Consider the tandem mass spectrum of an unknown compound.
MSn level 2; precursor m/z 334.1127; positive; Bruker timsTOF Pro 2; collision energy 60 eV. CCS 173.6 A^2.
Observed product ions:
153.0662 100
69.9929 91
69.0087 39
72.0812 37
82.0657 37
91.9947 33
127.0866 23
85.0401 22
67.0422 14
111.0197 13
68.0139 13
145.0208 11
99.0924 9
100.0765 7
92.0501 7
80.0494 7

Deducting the [M+H]+ adduct from the precursor gives 334.1127 - 1.0073 = 333.1054 Da.
65 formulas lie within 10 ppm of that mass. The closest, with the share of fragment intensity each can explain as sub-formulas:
C13H18F2N3O3P +0.1 ppm, 100%
C12H14F3N5O3 +1.6 ppm, 100%
C15H13F2N5O2 +5.1 ppm, 100%
Although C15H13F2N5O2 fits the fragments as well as C12H14F3N5O3 does, the formula is C12H14F3N5O3 (+1.6 ppm, RDBE 7).
Given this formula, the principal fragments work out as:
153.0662 C7H9N2O2+, loss of C5H6F3N3O
145.0208 C5H3F2N2O+, loss of C7H12FN3O2
127.0866 C6H11N2O+, loss of C6H4F3N3O2
99.0924 C5H11N2+, loss of C7H4F3N3O3
85.0401 C3H5N2O+, loss of C9H10F3N3O2
82.0657 C5H8N+, loss of C7H7F3N4O3
80.0494 C5H6N+, loss of C7H9F3N4O3
69.0087 C2HN2O+, loss of C10H14F3N3O2
67.0422 C4H5N+, loss of C8H10F3N4O3
Proposed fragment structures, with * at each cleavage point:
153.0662 *C(=O)Nc1cc(C(C)C)on1
127.0866 *Nc1cc(C(C)C)on1
85.0401 *NC(=O)NC(*)C
69.0087 *c1noc(*)n1
In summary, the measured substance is CC(C)c1cc(NC(=O)NC(C)c2nc(C(F)(F)F)no2)no1, of composition C12H14F3N5O3.
